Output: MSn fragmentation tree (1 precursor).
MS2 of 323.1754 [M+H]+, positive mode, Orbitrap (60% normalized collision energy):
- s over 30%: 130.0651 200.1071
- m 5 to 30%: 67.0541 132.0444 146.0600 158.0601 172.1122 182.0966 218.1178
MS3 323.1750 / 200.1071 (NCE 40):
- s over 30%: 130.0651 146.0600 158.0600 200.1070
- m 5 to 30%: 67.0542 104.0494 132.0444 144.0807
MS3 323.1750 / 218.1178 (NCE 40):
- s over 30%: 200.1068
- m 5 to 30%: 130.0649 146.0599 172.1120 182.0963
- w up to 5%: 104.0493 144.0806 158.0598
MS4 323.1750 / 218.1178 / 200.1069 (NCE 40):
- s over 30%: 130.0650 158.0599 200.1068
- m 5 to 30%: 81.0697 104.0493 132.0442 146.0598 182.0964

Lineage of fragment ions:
C20H23N2O2+, minus C7H9NO gives C13H14NO+
Q: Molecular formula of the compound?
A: C20H22N2O2
Q: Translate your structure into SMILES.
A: COc1ccccc1NC(=O)c1ccccc1N=C1CCCCC1
